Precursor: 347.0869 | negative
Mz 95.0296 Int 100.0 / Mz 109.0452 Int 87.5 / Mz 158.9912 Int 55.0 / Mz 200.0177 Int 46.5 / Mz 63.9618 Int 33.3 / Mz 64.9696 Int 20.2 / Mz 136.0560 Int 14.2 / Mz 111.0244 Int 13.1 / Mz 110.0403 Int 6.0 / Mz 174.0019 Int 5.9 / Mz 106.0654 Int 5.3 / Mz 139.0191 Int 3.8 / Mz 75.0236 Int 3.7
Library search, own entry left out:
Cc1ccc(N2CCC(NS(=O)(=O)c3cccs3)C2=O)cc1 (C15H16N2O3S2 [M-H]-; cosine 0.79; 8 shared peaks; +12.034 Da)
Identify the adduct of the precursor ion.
[M-H]-
Possible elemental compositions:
C17H17FN2O3S (-0.6 ppm), C9H19ClF2N6O2S (-1.4 ppm), C19H21ClO2S (-2.6 ppm), C10H23ClFN4O2PS (-2.9 ppm), C12H17F5N2O2S (+3.1 ppm); 54 CHNOPSFCl formulas within 5 ppm
What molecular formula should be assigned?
C17H17FN2O3S
Please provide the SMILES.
Cc1ccc(N2CCC(NS(=O)(=O)c3cccc(F)c3)C2=O)cc1
What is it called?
3-FLUORO-N-[1-(4-METHYLPHENYL)-2-OXOPYRROLIDIN-3-YL]BENZENE-1-SULFONAMIDE
Instrument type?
Orbitrap ID-X
Collision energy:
NCE 60%
